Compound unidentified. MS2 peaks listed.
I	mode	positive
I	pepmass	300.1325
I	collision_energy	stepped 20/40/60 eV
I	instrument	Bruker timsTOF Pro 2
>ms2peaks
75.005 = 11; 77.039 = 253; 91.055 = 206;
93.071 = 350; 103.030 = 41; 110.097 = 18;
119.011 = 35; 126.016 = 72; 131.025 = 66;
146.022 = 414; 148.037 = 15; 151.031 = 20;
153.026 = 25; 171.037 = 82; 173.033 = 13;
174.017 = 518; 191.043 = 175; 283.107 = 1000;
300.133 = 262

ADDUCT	[M+H]+
FORMULA	C14H16F3N3O
SMILES	NCC12CCC(CC1)N2C(=O)c1cnccc1C(F)(F)F
